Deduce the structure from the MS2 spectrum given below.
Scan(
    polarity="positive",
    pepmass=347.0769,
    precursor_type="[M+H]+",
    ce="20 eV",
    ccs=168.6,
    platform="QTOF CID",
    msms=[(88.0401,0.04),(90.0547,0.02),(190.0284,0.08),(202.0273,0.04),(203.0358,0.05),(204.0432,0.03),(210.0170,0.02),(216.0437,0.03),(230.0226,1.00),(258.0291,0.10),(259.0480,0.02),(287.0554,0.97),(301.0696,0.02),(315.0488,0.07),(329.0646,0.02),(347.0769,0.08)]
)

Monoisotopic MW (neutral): 346.0689. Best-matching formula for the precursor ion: C13H11F4N4O3+. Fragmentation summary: 315.0488 C12H7F4N4O2+; 287.0554 C11H7F4N4O+; 258.0291 C10H4F4N3O+; 203.0358 C9H4FN4O+; 88.0401 C3H6NO2+. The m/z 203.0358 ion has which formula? C9H4FN4O+. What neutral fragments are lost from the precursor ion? CH4O (methanol) to 315.0488. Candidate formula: C13H10F4N4O3. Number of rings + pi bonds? 9. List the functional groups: ester, amide, methoxy, benzene ring, trifluoromethyl, aryl fluoride. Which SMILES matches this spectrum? n1nc(C(=O)NCC(=O)OC)c(C(F)(F)F)n1-c1cccc(F)c1.
